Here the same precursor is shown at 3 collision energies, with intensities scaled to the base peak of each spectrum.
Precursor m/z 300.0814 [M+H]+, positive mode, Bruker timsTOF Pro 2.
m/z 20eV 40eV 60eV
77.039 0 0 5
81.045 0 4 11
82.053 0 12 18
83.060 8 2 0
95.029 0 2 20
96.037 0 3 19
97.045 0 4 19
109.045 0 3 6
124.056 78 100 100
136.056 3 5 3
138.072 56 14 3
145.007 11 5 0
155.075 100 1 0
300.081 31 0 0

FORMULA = C12H14FN3O3S
SMILES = Cn1cc(S(=O)(=O)N(CCO)c2cccc(F)c2)cn1
NAME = N-(3-fluorophenyl)-N-(2-hydroxyethyl)-1-methyl-1H-pyrazole-4-sulfonamide
